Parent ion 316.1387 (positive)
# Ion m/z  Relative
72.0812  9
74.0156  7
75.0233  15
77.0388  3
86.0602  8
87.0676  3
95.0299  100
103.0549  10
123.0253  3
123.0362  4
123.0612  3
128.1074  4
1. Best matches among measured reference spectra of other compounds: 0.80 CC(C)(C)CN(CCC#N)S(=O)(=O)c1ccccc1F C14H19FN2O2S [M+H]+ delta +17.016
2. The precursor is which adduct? [M+H]+
3. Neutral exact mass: 315.1304
4. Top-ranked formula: C15H22FNO3S
5. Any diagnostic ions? 77.0388 = phenyl
6. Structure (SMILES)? CCCN(CCC)C(=O)C(C)S(=O)(=O)c1ccc(F)cc1
7. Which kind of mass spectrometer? Bruker timsTOF Pro 2
8. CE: 60 eV
9. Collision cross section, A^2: 167.3
